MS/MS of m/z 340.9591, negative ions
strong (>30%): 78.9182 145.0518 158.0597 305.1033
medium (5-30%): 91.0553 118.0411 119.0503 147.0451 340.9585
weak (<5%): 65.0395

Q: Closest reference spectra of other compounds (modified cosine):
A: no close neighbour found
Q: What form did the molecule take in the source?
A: [M-H]-
Q: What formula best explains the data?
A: C12H11BrN2O3S
Q: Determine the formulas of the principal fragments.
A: 147.0451 C9H7O2-, 119.0503 C8H7O-, 78.9182 Br-
Q: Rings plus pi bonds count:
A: 8
Q: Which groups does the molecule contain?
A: lactone, amide, thiazole
Q: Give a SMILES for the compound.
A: O=C(Nc1nccs1)C1C2CC3C(OC(=O)C31)C2Br
Q: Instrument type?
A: Orbitrap ID-X, MSn scans merged into one pseudo-MS2
Q: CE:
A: merged NCE 15/20/40/60
